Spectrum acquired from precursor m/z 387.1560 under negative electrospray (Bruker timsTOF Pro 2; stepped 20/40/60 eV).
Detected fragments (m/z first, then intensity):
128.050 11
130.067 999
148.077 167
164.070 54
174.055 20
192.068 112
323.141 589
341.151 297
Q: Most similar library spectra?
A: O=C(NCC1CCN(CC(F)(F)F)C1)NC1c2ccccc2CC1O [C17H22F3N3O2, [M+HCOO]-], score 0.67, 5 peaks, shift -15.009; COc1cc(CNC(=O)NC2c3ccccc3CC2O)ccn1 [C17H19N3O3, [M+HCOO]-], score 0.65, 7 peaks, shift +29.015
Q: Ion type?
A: [M+HCOO]-
Q: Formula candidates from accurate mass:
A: C19H22N2O4 (-0.5 ppm), C14H22F4N2O3 (+3.3 ppm), C12H19FN8O3 (+4.0 ppm), C9H23FN8O3S (-5.8 ppm), C19H23ClN4 (-9.7 ppm); 58 CHNOPSFCl formulas within 10 ppm
Q: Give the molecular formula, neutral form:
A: C19H22N2O4
Q: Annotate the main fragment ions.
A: 341.151 C19H21N2O4-; 323.141 C19H19N2O3-; 192.068 C10H10NO3-; 164.070 C9H10NO2-; 148.077 C9H10NO-; 130.067 C9H8N-
Q: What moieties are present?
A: alcohol; methoxy; urea; benzene ring
Q: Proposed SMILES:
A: COc1ccc(CNC(=O)NC2c3ccccc3CC2O)cc1OC
